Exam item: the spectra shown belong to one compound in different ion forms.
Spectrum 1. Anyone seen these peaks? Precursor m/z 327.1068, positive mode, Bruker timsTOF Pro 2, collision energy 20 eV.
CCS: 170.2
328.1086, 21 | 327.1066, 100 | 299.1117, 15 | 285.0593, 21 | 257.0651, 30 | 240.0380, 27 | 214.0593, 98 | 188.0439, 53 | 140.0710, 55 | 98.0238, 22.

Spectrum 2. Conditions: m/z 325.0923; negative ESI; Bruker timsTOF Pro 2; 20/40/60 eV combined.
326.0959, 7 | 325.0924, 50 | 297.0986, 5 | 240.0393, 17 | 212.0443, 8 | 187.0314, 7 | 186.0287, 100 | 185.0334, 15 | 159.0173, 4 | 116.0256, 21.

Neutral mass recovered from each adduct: 326.0995 from 327.1068 as [M+H]+, 326.0996 from 325.0923 as [M-H]-.
Give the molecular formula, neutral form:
C14H13F3N4O2
Major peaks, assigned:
from the [M+H]+ precursor, 257.0651 C10H8F3N4O+; 240.0380 C10H5F3N3O+; 214.0593 C9H7F3N3+; 188.0439 C7H5F3N3+; 140.0710 C7H10NO2+
Output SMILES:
CC(C)N1C(=O)CC(Nc2nc(C(F)(F)F)ccc2C#N)C1=O
